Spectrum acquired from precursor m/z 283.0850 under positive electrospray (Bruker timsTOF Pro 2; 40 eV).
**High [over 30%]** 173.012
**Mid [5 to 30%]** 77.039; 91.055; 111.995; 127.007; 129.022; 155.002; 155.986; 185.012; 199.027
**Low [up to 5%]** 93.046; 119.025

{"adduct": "[M+H]+", "formula": "C13H15ClN2O3", "groups": "carboxylic acid; alcohol; aniline nitrogen; pyridine; aryl chloride", "smiles": "OC1CC(Nc2ncc(C(=O)O)cc2Cl)C12CCC2"}
